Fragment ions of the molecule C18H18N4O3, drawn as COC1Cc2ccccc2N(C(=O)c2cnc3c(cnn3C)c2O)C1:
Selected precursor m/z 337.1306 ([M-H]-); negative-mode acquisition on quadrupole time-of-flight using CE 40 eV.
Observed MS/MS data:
128.050 62 C9H6N-
130.066 59 C9H8N-
133.028 6
146.035 15 C7H4N3O-
147.044 100
162.092 31 C10H12NO-
175.039 9
176.046 30 C8H6N3O2-
216.056 16
232.088 6
259.099 11 C16H11N4-
260.083 4 C16H10N3O-
272.070 8
287.094 19 C17H11N4O-
303.088 18 C17H11N4O2-
305.104 27 C17H13N4O2-
